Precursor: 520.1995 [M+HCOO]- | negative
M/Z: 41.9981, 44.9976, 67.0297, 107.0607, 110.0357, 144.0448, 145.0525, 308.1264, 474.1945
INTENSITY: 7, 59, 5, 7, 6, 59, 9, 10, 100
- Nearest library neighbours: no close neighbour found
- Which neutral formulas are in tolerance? C26H26FN5O3 (-1.4 ppm), C20H37Cl2F2N3OS (+2.2 ppm), C13H30F5N7O4S (+2.7 ppm), C20H31ClFN5O5 (+3.2 ppm); 98 CHNOPSFCl formulas within 5 ppm
- Top-ranked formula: C26H26FN5O3
- Assign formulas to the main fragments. 474.1945 C26H25FN5O3-, 145.0525 C7H5N4-, 144.0448 C9H6NO-, 110.0357 C4H4N3O-, 67.0297 C3H3N2-, 41.9981 CNO-
- Please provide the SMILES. COc1ccc2[nH]cc(CCNC(=O)c3cc4n(n3)CCCN(Cc3ccc(F)cc3)C4=O)c2c1
- Instrument: Orbitrap ID-X
- Which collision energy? merged NCE 15/20/60
